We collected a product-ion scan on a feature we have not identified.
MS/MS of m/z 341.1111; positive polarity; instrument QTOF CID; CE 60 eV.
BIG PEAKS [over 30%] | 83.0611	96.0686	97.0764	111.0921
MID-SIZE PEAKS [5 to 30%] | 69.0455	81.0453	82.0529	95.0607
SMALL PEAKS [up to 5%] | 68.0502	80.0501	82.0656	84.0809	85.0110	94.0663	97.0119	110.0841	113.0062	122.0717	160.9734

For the [M+H]+ case the neutral comes to 341.1111 - 1.0073 = 340.1038 Da.
Taking C14H20N4O2S2 from the 88 candidates at 10 ppm (+3.1 ppm error, RDBE 7).
Fragment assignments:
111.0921 C6H11N2+, loss of C8H10N2O2S2
97.0764 C5H9N2+, loss of C9H12N2O2S2
96.0686 C5H8N2+, loss of C9H13N2O2S2
95.0607 C5H7N2+, loss of C9H14N2O2S2
83.0611 C4H7N2+, loss of C10H14N2O2S2
82.0656 C5H8N+, loss of C9H13N3O2S2
82.0529 C4H6N2+, loss of C10H15N2O2S2
81.0453 C4H5N2+, loss of C10H16N2O2S2
69.0455 C3H5N2+, loss of C11H16N2O2S2
Structural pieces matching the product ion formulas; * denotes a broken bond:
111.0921 *C1CN(*)CCN1CC
97.0764 *CC(*)c1ncc[nH]1
96.0686 *CC(*)c1ncc[nH]1
95.0607 *CC(*)c1ncc[nH]1
Structure: S(=O)(=O)(c1ccc(C)s1)N1CCN(CC)C(c2ncc[nH]2)C1 (C14H20N4O2S2).
